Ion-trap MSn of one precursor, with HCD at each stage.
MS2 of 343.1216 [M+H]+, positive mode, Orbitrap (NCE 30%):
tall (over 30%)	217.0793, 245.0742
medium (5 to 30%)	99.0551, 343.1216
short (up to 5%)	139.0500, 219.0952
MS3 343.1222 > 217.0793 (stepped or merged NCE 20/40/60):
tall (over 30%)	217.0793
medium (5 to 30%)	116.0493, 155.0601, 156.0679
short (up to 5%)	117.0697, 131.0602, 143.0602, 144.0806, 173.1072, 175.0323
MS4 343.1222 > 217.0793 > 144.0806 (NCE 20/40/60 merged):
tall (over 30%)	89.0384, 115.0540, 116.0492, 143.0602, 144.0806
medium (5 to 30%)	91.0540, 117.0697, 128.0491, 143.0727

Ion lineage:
C17H19N4O2S+ -(C5H6N2O2)-> C12H13N2S+ -(C2H3NS)-> C10H10N+
Write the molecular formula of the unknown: C17H18N4O2S. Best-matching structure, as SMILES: c12cc(C#N)c(SCC(=O)Nc3cc(C)on3)nc1CCCCC2. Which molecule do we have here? 2-[(3-cyano-6,7,8,9-tetrahydro-5H-cyclohepta[b]pyridin-2-yl)sulfanyl]-N-(5-methyl-1,2-oxazol-3-yl)acetamide.
